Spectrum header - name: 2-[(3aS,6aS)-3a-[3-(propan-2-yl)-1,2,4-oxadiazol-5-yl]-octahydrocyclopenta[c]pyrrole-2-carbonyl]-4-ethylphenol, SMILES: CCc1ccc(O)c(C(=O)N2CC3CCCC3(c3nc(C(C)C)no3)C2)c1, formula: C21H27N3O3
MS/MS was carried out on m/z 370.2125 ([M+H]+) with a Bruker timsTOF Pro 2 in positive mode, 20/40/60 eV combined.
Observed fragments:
(77.0391,73),(81.0704,49),(91.0548,71),(93.0704,31),(103.0548,66)
(110.0971,260),(121.0654,26),(138.0922,41),(149.0608,999),(222.1613,893)
(370.2131,517)
